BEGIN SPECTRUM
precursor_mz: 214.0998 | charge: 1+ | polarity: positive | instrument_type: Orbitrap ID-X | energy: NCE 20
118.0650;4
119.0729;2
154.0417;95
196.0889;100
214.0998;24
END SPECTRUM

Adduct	[M+H]+
Neutral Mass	213.0920
Precursor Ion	C11H17ClNO+
Fragments	196.0889 C11H15ClN+, 154.0417 C8H9ClN+, 118.0650 C8H8N+
Neutral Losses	H2O (water) to 196.0889
Formula	C11H16ClNO
Rdbe	4
Class	Benzenoids > Benzene and substituted derivatives > Halobenzenes
Groups	alcohol, secondary amine, benzene ring, aryl chloride
Smiles	CC(C)NCC(O)c1ccccc1Cl
Name	Clorprenaline
